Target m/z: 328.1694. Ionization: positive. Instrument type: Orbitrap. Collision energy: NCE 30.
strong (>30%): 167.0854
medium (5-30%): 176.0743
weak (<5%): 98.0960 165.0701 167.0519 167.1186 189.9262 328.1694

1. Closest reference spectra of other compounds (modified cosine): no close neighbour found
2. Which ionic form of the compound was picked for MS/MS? [M+H]+
3. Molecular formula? C23H21NO
4. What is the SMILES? N(C(=O)C1CC1c1ccccc1)C(c1ccccc1)c1ccccc1
